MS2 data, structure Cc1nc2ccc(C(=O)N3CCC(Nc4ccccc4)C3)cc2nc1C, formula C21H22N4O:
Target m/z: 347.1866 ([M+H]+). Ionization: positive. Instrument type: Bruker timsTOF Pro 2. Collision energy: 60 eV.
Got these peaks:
89.0393 2 C7H5+, 90.0345 3 C6H4N+, 103.0550 6 C8H7+, 116.0500 6 C8H6N+, 117.0453 10, 117.0581 5 C8H7N+, 130.0656 19 C9H8N+, 142.0532 30 C9H6N2+, 155.0611 3 C10H7N2+, 156.0687 9 C10H8N2+, 157.0764 100 C10H9N2+, 158.0839 42 C10H10N2+, 172.0998 2 C11H12N2+, 185.0738 21, 187.0873 2 C11H11N2O+, 214.0984 8 C12H12N3O+
